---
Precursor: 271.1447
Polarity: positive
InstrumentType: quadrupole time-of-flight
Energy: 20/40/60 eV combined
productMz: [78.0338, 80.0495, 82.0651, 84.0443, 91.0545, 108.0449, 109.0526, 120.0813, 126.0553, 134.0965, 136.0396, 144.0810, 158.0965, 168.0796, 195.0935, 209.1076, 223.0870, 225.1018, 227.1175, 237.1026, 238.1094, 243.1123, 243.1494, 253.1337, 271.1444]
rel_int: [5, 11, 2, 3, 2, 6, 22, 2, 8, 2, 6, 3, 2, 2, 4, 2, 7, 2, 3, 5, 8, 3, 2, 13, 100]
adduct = [M+H]+
fragments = 253.1337 C16H17N2O+, 109.0526 C6H7NO+, 80.0495 C5H6N+
formula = C16H18N2O2
groups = amide, benzene ring, pyridine
smiles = CCc1cccc(C)c1NC(=O)c1ccn(C)c(=O)c1
name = N-(2-ethyl-6-methylphenyl)-1-methyl-2-oxo-1,2-dihydropyridine-4-carboxamide
